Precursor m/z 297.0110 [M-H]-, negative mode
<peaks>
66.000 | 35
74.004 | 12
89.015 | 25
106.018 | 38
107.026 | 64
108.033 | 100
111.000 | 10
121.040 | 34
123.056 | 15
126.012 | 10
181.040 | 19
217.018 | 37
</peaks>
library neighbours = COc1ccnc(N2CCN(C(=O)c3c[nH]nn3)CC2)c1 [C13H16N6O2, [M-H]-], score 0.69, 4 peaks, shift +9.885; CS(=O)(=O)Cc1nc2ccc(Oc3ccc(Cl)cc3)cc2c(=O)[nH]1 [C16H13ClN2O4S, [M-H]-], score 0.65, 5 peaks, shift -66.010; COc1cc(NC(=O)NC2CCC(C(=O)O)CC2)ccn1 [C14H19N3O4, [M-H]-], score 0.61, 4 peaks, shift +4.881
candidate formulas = C12H11ClN2O3S (+1.3 ppm), C9H9ClF2N2O5 (+4.9 ppm), C12H11ClF4S (-7.8 ppm), C8H13Cl2N4O2P (+9.9 ppm); 76 CHNOPSFCl formulas within 10 ppm
formula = C12H11ClN2O3S
fragments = 123.056 C6H7N2O-, 121.040 C6H5N2O-, 111.000 C6H4Cl-, 108.033 C5H4N2O-, 107.026 C5H3N2O-, 106.018 C5H2N2O-, 89.015 C5HN2-, 74.004 C5N-
rdbe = 8
smiles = COc1ccnc(NS(=O)(=O)c2ccc(Cl)cc2)c1
instrument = Bruker timsTOF Pro 2
collision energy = 60 eV
ccs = 164.3
